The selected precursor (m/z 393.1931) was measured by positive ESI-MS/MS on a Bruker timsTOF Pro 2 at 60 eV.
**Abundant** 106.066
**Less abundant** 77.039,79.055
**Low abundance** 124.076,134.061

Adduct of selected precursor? [M+H]+. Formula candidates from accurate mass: C16H29ClF4N2O2 (+1.2 ppm), C22H24N4O3 (+2.5 ppm), C16H29FN4O4S (-9.0 ppm), C16H28F4O6 (+9.2 ppm); 91 CHNOPSFCl formulas within 10 ppm. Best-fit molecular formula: C22H24N4O3. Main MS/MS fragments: 134.061 C8H8NO+; 106.066 C7H8N+; 79.055 C6H7+; 77.039 C6H5+. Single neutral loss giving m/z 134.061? C14H17N3O2. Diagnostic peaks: 77.039 = phenyl. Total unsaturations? 13. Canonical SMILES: COc1ccccc1-c1noc(C2CCN(C(=O)c3ccc(C)c(C)n3)CC2)n1.
